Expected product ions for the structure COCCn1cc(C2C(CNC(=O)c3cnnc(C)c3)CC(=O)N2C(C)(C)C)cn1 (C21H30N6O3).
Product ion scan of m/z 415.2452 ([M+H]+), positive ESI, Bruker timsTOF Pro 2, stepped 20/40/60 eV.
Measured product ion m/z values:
119.061 Th / 0.05 C7H7N2+
127.087 Th / 0.11 C6H11N2O+
138.067 Th / 0.10 C6H8N3O+
145.077 Th / 0.15 C9H9N2+
150.067 Th / 0.12 C7H8N3O+
165.103 Th / 0.08 C9H13N2O+
177.103 Th / 0.15 C10H13N2O+
190.098 Th / 0.08 C10H12N3O+
205.098 Th / 0.12 C11H13N2O2+
210.124 Th / 0.14 C10H16N3O2+
220.108 Th / 0.06 C11H14N3O2+
222.124 Th / 1.00 C11H16N3O2+
266.186 Th / 0.08 C14H24N3O2+
278.186 Th / 0.34 C15H24N3O2+
359.183 Th / 0.22 C17H23N6O3+
415.246 Th / 0.50 C21H31N6O3+
